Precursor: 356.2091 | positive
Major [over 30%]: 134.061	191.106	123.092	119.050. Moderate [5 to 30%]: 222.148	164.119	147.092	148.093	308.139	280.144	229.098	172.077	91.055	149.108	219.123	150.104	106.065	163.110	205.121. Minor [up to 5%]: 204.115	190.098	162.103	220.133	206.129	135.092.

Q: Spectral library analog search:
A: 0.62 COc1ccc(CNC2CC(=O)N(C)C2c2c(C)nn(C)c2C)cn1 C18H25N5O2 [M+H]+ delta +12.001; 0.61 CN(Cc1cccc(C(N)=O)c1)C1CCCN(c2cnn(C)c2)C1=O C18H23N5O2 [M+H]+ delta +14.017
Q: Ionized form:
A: [M+H]+
Q: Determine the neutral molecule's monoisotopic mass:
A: 355.2008
Q: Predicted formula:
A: C19H25N5O2
Q: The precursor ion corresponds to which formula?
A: C19H26N5O2+
Q: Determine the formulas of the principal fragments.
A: 134.061 C8H8NO+; 123.092 C7H11N2+; 119.050 C8H7O+
Q: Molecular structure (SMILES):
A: Cc1nn(C)c(C)c1C1C(NCc2cccc(C(N)=O)c2)CC(=O)N1C
Q: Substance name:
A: 3-({[(2S,3R)-1-methyl-5-oxo-2-(1,3,5-trimethyl-1H-pyrazol-4-yl)pyrrolidin-3-yl]amino}methyl)benzamide
Q: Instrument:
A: Bruker timsTOF Pro 2
Q: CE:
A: 40 eV
Q: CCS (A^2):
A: 178.7
